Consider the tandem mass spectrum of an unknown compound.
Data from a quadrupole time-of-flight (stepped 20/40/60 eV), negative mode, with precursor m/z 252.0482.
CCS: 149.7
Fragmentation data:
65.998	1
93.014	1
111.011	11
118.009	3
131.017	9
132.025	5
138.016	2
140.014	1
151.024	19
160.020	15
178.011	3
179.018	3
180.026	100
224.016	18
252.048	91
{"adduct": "[M-H]-", "precursor_ion": "C12H8F2NO3-", "fragments": "224.016 C10H4F2NO3-, 180.026 C9H4F2NO-, 151.024 C8H3F2N-", "formula": "C12H9F2NO3", "rdbe": "8", "groups": "ester, phenol, benzene ring, pyridine, aryl fluoride", "smiles": "CCOC(=O)c1cnc2c(F)cc(F)cc2c1O", "name": "ethyl 6,8-difluoro-4-hydroxyquinoline-3-carboxylate"}
